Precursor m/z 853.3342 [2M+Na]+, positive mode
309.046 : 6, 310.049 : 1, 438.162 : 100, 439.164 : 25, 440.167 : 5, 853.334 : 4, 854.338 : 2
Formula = C19H24F3N3O4
Instrument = Bruker timsTOF Pro 2
Collision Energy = 20/40/60 eV combined
Ccs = 280.0
